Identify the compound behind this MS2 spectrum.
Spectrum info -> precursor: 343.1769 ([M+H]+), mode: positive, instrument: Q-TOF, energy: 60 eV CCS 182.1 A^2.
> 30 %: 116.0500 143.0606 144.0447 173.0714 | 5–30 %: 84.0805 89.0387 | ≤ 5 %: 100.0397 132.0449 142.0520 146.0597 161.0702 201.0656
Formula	C18H22N4O3
Smiles	Cc1cccc2c(=O)n(CC(=O)N3CCCCC3CC(N)=O)cnc12
